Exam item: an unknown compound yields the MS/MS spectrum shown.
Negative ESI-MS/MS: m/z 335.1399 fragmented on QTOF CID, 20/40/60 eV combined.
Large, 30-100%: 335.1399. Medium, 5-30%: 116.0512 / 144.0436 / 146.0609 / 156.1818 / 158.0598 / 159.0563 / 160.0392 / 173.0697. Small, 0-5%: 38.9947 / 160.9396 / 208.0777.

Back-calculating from [M-H]-, 335.1399 + 1.0073 yields a neutral mass of 336.1472 Da.
Of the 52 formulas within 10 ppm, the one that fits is C20H20N2O3 (-0.6 ppm, RDBE 12).
Interpreting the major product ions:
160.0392 C9H6NO2-, loss of C11H13NO
159.0563 C9H7N2O-, loss of C11H12O2
158.0598 C10H8NO-, loss of C10H11NO2
144.0436 C9H6NO-, loss of C11H13NO2
116.0512 C8H6N-, loss of C12H13NO3
The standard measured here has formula C20H20N2O3 and structure COc1cccc(C2CC(O)CN2C(=O)c2cccc3cc[nH]c23)c1.
